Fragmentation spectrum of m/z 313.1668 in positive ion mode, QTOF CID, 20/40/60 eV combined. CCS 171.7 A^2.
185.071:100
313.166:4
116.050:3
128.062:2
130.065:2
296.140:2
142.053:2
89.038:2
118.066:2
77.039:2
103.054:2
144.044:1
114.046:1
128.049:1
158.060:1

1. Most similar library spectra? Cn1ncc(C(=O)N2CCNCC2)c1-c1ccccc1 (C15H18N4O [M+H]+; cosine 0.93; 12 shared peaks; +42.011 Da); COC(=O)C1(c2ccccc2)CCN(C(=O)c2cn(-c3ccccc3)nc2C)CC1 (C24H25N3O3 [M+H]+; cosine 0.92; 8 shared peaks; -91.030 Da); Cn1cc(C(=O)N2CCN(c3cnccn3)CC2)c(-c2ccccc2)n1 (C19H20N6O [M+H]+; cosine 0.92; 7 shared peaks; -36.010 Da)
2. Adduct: [M+H]+
3. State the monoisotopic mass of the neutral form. 312.1586
4. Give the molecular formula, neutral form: C17H20N4O2
5. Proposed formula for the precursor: C17H21N4O2+
6. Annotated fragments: 185.071 C11H9N2O+
7. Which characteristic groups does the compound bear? amide, benzene ring, piperidine, pyrazole
8. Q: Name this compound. 1-(1-methyl-5-phenyl-1H-pyrazole-4-carbonyl)piperidine-3-carboxamide
9. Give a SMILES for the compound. Cn1ncc(C(=O)N2CCCC(C(N)=O)C2)c1-c1ccccc1
